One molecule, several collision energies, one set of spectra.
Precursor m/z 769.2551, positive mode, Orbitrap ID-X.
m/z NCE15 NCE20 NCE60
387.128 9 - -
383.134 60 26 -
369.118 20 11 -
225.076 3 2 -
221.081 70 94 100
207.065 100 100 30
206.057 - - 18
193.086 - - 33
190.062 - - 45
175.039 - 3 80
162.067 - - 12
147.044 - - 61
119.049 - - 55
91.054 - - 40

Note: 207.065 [C11H11O4+] is the top peak at low CE, replaced by 221.081 [C12H13O4+] once the energy is high.
Adduct	[M+H]+
Formula	C35H44O19
Class	Phenylpropanoids and polyketides > Cinnamic acids and derivatives
Np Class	Shikimates and Phenylpropanoids / Lignans
Smiles	COc1cc(C=CC(=O)OCC2OC(OC3(CO)OC(CO)C(O)C3OC(=O)C=Cc3cc(OC)c(OC)c(OC)c3)C(O)C(O)C2O)cc(OC)c1O
Name	Tenuifoliside C
Main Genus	Polygala
